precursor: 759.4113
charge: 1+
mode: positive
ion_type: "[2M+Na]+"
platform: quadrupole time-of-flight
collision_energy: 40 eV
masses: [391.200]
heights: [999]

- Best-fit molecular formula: C22H28N2O3
